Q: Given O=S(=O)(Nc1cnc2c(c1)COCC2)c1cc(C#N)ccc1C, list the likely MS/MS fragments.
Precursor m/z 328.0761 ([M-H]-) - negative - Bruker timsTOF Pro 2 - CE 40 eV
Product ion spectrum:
{132.045 / 81 C8H6NO-; 134.007 / 177 C7H4NS-; 141.045 / 77; 148.064 / 117 C8H8N2O-; 149.072 / 289 C8H9N2O-; 150.002 / 71 C7H4NOS-; 162.002 / 1000 C8H4NOS-; 167.061 / 79; 193.077 / 61; 207.092 / 125; 219.080 / 80; 232.088 / 77; 234.103 / 459; 264.115 / 148; 298.065 / 539 C15H12N3O2S-; 328.075 / 363 C16H14N3O3S-}
Collision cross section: 174.0
